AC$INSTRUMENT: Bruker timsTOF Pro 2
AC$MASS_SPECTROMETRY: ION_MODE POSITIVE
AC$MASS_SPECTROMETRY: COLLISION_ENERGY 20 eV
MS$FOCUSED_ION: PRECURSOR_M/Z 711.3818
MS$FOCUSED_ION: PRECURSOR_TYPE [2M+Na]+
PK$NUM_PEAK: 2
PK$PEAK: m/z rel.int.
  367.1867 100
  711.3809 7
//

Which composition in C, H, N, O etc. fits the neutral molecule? C17H24N6O2
What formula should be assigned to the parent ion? C34H48N12NaO4+
